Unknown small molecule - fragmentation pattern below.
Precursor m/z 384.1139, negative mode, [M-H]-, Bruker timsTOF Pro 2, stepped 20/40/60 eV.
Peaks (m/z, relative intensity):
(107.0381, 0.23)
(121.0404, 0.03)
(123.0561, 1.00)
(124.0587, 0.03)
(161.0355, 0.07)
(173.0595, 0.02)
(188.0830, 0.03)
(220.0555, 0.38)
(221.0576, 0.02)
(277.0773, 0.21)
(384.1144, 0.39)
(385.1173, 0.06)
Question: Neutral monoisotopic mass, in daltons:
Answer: 385.1209
Question: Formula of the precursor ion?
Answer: C18H18N5O3S-
Question: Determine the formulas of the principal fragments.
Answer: 277.0773 C12H13N4O2S-; 220.0555 C10H10N3OS-; 123.0561 C6H7N2O-
Question: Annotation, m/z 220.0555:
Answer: C10H10N3OS-
Question: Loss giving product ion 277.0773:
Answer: C6H5NO
Question: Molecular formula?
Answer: C18H19N5O3S
Question: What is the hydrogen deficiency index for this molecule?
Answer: 12
Question: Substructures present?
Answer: amide, methoxy, thioether, benzene ring, pyridine
Question: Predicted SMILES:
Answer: COc1ccc(-n2c(C)nnc2SCC(=O)NCc2ncccc2O)cc1
